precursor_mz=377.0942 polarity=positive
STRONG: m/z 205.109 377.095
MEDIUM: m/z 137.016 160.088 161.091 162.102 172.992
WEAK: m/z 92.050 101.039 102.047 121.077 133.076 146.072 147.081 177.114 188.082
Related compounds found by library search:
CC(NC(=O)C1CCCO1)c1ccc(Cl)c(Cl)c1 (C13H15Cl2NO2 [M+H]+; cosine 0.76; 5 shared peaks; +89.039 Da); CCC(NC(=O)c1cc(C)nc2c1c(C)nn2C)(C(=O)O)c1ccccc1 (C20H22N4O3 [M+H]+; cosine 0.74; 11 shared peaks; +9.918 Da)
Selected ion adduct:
[M+H]+
Which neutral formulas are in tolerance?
C22H9FN6 (-0.9 ppm), C14H27ClFO2PS2 (+1.8 ppm), C18H18Cl2N4O (+3.1 ppm), C16H14ClFN6O2 (+4.9 ppm), C16H11F3N6O2 (-7.0 ppm); 162 CHNOPSFCl formulas within 10 ppm
Neutral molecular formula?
C18H18Cl2N4O
Which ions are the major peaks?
205.109 C10H13N4O+, 172.992 C8H7Cl2+, 162.102 C9H12N3+, 160.088 C9H10N3+, 137.016 C8H6Cl+
Anyone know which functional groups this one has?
amide, benzene ring, pyridine, pyrazole, aryl chloride
Propose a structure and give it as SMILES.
Cc1cc(C(=O)NC(C)c2ccc(Cl)cc2Cl)c2c(C)nn(C)c2n1
What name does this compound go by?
N-[1-(2,4-dichlorophenyl)ethyl]-1,3,6-trimethyl-1H-pyrazolo[3,4-b]pyridine-4-carboxamide
Which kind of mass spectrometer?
Bruker timsTOF Pro 2
Energy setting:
stepped 20/40/60 eV
Collision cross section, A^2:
190.8
